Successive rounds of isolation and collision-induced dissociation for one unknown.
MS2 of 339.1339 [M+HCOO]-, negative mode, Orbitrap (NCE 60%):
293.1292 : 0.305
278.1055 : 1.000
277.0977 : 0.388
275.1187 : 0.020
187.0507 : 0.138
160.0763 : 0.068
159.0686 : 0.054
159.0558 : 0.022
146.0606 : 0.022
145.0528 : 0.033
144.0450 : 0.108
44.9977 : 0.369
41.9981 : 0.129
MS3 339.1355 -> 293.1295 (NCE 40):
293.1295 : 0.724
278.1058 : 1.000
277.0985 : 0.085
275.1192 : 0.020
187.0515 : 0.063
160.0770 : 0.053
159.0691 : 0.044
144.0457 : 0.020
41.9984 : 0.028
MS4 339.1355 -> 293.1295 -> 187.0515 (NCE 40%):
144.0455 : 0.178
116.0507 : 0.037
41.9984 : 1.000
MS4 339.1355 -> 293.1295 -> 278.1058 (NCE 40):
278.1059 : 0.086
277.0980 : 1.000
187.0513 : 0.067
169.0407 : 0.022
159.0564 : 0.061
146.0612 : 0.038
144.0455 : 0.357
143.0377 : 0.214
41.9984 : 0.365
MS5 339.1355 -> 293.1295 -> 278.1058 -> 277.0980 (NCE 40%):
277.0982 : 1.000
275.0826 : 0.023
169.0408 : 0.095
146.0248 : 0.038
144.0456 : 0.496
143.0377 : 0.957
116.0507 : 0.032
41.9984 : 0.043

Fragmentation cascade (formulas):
C19H19N2O4- -(CH2O2)-> C18H17N2O2- -(C8H10)-> C10H7N2O2-
C19H19N2O4- -(CH2O2)-> C18H17N2O2- -(CH3)-> C17H14N2O2- -(H)-> C17H13N2O2-
{"formula": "C18H18N2O2", "smiles": "CC1(C)C(=O)Nc2cc(C(=O)NCc3ccccc3)ccc21"}
